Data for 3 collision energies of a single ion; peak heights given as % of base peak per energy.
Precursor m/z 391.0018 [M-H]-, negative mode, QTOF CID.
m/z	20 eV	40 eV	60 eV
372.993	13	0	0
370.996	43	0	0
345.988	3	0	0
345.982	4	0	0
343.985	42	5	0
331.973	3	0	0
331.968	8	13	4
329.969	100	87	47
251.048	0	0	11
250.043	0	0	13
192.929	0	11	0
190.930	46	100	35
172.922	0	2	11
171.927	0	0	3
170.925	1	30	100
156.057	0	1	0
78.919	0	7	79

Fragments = 370.996 C16H9BrFN4O-, 343.985 C15H8BrFN3O-, 190.930 C6H2BrF2-, 170.925 C6HBrF-, 78.919 Br-
Formula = C16H11BrF2N4O
Smiles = Cc1nc(NC(=O)c2c(F)cc(Br)cc2F)n(-c2ccccc2)n1
Name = 4-bromo-2,6-difluoro-N-(3-methyl-1-phenyl-1H-1,2,4-triazol-5-yl)benzamide
